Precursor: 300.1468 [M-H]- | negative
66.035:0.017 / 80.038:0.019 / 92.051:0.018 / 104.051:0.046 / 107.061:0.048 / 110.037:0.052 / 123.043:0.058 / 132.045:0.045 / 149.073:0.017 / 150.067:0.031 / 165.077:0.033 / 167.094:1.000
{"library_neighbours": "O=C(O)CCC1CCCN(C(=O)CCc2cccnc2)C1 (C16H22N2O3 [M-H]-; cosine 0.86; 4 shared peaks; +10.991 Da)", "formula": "C15H19N5O2", "precursor_ion": "C15H18N5O2-", "groups": "amide, pyridine, piperidine", "name": "5-{1-[3-(pyridin-2-yl)propanoyl]piperidin-4-yl}-2,3-dihydro-1H-1,2,4-triazol-3-one", "smiles": "O=C(CCc1ccccn1)N1CCC(c2nc(=O)[nH][nH]2)CC1", "instrument": "Bruker timsTOF Pro 2", "collision_energy": "60 eV", "ccs": "170.1"}
